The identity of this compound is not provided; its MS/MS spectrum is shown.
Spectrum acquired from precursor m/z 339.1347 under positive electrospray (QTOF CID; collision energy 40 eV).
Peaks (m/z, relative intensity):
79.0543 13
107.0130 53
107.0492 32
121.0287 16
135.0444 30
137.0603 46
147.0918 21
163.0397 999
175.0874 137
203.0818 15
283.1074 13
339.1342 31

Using [M+H]+, the arithmetic 339.1347 - 1.0073 gives 338.1274 Da for M.
70 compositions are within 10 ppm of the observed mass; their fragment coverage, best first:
C19H18N2O4 +2.3 ppm, 100%
C14H19ClN6O2 +4.8 ppm, 100%
C13H19N6O3P +5.3 ppm, 100%
C12H18N8O2S +0.2 ppm, 99%
C16H19FN2O5 -1.1 ppm, 99%
Tie-break: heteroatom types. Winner C19H18N2O4 (+2.3 ppm, RDBE 12); runner-up C14H19ClN6O2 needs more element kinds.
Assigned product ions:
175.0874 C10H11N2O+, loss of C9H8O3
163.0397 C9H7O3+, loss of C10H12N2O
137.0603 C8H9O2+, loss of C11H10N2O2
135.0444 C8H7O2+, loss of C11H12N2O2
107.0492 C7H7O+, loss of C12H12N2O3
107.0130 C6H3O2+, loss of C13H16N2O2
Annotated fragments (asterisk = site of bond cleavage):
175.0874 *Nc1ccc2c(c1)CCC(=O)N2C
163.0397 *C(=O)c1cccc2c1OCCO2
137.0603 *c1cccc2c1OCCO2
135.0444 *c1cccc2c1OCCO2
Verdict: N-(1-methyl-2-oxo-1,2,3,4-tetrahydroquinolin-6-yl)-2,3-dihydro-1,4-benzodioxine-5-carboxamide, formula C19H18N2O4, SMILES CN1C(=O)CCc2cc(NC(=O)c3cccc4c3OCCO4)ccc21.
